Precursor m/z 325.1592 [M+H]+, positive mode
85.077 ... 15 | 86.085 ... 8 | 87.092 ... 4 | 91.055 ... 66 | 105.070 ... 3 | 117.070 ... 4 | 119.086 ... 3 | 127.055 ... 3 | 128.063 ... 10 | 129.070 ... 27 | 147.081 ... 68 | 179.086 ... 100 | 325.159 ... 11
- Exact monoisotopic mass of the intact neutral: 324.1508
- Formulas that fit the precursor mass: C21H21FO2 (-2.0 ppm), C16H24N2O3S (+3.6 ppm), C10H25N6O2PS (+6.8 ppm), C21H24OS (-8.8 ppm), C13H26ClFN4S (-9.7 ppm); 39 CHNOPSFCl formulas within 10 ppm
- Elemental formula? C16H24N2O3S
- What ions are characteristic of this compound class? 91.055 = benzyl/tropylium
- Please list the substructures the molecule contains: amide, sulfonamide, benzene ring, piperazine
- Structure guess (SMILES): c1ccc(CCCC(=O)N2CCN(S(=O)(=O)CC)CC2)cc1
- Instrument: Bruker timsTOF Pro 2
- Which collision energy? 20/40/60 eV combined
- Collision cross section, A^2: 171.4
